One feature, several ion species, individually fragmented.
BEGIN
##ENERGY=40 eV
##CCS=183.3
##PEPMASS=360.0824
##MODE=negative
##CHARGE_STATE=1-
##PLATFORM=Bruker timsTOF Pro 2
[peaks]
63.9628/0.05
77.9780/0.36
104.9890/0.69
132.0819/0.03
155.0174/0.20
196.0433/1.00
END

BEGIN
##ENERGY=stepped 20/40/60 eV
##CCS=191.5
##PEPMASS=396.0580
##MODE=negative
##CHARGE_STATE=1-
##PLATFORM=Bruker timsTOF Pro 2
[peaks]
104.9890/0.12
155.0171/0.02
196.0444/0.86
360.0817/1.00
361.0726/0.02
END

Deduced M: 361.0897 from 360.0824 as [M-H]-; 361.0886 from 396.0580 as [M+Cl]-.
{"formula": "C17H16FN3O3S", "fragments": "from the [M-H]- precursor, 196.0433 C9H10NO2S-; 155.0174 C7H7O2S-; 104.9890 C2H3NO2S-; 77.9780 CH2O2S-; 63.9628 O2S-", "smiles": "CC(NS(=O)(=O)Cc1ccccc1)c1nc(-c2ccc(F)cc2)no1"}
